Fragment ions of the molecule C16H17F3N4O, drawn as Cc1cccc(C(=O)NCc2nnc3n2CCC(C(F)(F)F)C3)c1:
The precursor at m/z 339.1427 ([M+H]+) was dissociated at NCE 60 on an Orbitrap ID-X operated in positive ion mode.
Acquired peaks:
119.0497=100% = C8H7O+
91.0545=52% = C7H7+
109.0652=46%
204.0755=8%
192.0754=7%
65.0387=4%
172.0690=2%
